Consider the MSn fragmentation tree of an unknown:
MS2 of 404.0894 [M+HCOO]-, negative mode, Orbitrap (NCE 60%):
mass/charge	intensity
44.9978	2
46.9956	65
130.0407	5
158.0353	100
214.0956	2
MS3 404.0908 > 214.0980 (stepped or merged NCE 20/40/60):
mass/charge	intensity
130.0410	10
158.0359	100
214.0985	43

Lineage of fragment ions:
C16H17F3N3O4S- -(C4H5F3O3S)-> C12H12N3O-
Formula: C15H16F3N3O2S
Smiles: CSCC(C)(C)C(=O)Nc1ccc(-c2noc(C(F)(F)F)n2)cc1
